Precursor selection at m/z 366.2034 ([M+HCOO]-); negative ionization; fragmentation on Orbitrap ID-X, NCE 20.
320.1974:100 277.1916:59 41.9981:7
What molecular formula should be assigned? C17H27N3O3
Main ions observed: 320.1974 C17H26N3O3-; 41.9981 CNO-
Fingerprint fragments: 41.9981 = cyanate
Give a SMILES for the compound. CCn1cc(CNC(=O)CCCC2CCCCC2)c(=O)[nH]c1=O
